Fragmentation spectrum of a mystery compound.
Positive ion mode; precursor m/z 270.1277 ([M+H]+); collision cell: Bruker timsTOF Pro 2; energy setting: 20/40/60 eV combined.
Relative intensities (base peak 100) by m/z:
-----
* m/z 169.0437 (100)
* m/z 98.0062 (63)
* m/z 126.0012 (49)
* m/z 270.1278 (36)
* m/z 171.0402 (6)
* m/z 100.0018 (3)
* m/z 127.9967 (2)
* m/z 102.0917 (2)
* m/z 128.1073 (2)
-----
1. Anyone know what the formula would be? C12H19N3O2S
2. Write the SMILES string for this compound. Cc1ncc(C(=O)NCCN2CCOCC2C)s1
